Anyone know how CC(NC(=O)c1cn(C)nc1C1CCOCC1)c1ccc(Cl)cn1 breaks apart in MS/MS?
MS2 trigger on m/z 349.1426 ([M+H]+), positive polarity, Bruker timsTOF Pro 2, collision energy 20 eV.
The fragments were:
* (147.092,12) [C9H11N2+]
* (165.103,7) [C9H13N2O+]
* (175.087,2) [C10H11N2O+]
* (193.098,100) [C10H13N2O2+]
* (349.143,17) [C17H22ClN4O2+]
Ion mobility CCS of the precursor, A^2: 184.2
